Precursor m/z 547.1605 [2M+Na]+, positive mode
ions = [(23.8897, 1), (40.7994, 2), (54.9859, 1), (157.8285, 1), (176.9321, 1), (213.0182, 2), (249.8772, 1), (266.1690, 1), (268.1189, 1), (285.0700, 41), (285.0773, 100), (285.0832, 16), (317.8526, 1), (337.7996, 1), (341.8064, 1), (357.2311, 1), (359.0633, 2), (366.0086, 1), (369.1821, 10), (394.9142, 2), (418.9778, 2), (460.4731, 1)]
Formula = C15H10N4O
Smiles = N#Cc1cnn(C(=O)c2ccc3ccccc3c2)c1N
Instrument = Bruker timsTOF Pro 2
Collision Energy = 40 eV
Ccs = 222.6
